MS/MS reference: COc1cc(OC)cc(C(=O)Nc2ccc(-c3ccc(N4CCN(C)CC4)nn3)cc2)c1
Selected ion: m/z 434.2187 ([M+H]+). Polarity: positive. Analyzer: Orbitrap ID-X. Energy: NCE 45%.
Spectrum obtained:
strong (>30%): 97.0757 [C5H9N2+] 150.1022 [C8H12N3+] 377.1602 [C21H21N4O3+] 434.2178 [C24H28N5O3+]
medium (5-30%): 70.0649 [C4H8N+] 84.0804 [C5H10N+] 165.0543 [C9H9O3+] 362.1365 [C20H18N4O3+] 403.1760 [C23H23N4O3+]
weak (<5%): 56.0494 [C3H6N+] 98.0836 [C5H10N2+] 214.0974 319.1190 [C18H15N4O2+] 336.1331 [C19H18N3O3+] 349.1290 [C19H17N4O3+]
